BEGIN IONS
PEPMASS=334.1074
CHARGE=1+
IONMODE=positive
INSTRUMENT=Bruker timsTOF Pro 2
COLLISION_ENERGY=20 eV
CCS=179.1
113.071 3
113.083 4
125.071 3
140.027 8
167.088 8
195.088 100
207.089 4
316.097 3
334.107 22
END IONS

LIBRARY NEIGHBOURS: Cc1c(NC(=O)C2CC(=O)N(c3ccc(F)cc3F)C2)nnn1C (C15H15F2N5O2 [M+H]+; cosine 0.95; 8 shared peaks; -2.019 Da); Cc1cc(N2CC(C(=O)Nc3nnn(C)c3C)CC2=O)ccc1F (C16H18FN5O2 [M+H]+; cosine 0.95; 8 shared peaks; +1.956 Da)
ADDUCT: [M+H]+
NEUTRAL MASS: 333.0993
CANDIDATE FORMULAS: C12H17ClFN5O3 (-0.8 ppm), C15H16ClN5O2 (+2.6 ppm), C13H17F6NS (+4.6 ppm), C12H20ClN5O2S (-7.5 ppm), C8H21ClN5O5P (+9.7 ppm); 74 CHNOPSFCl formulas within 10 ppm
FORMULA: C15H16ClN5O2
FRAGMENTS: 195.088 C8H11N4O2+; 140.027 C7H7ClN+; 113.083 C4H9N4+
SMILES: Cc1c(NC(=O)C2CC(=O)N(c3ccc(Cl)cc3)C2)nnn1C
